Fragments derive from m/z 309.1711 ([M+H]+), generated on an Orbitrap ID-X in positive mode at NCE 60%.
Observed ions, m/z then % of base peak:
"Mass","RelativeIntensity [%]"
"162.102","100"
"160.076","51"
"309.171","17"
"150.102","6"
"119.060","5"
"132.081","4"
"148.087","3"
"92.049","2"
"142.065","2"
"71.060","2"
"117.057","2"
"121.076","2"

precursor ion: C18H21N4O+
fragments: 162.102 C9H12N3+; 160.076 C10H10NO+; 150.102 C8H12N3+
formula: C18H20N4O
rdbe: 11
groups: aniline nitrogen; pyridine; piperidine; pyrimidine
smiles: O=c1cccc2n1CC1CC2CN(c2ncnc3c2CCC3)C1
